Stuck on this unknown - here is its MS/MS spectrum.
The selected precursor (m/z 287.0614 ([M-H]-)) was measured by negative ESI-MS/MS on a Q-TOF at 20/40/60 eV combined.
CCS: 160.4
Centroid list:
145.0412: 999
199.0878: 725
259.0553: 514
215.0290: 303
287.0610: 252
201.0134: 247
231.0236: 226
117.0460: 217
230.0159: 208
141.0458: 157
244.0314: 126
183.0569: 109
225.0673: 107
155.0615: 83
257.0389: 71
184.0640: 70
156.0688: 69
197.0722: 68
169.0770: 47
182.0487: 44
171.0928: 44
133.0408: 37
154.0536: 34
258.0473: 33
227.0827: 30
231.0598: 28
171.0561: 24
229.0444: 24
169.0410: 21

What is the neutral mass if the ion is [M-H]-? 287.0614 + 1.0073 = 288.0687 Da.
Mass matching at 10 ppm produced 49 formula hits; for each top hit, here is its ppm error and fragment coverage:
C13H12N4O2S +2.0 ppm, 100%
C12H14ClFN2O3 +3.4 ppm, 62%
C6H15ClFN6O2P +7.0 ppm, 70%
C15H13ClN2O2 +7.4 ppm, 62%
C14H13N2O3P +8.0 ppm, 62%
The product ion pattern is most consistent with C13H12N4O2S (mass error +2.0 ppm, RDBE 10).
Interpretation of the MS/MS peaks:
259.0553 C13H11N2O2S-, loss of nitrogen (N2)
215.0290 C11H7N2OS-, loss of C2H4N2O
201.0134 C10H5N2OS-, loss of C3H6N2O
145.0412 C8H5N2O-, loss of C5H6N2OS
117.0460 C7H5N2-, loss of C6H6N2O2S
Fragment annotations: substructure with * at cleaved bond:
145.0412 *N1CC(=O)Nc2ccccc21
The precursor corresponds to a C13H12N4O2S species with structure CCc1nnsc1C(=O)N1CC(=O)Nc2ccccc21.
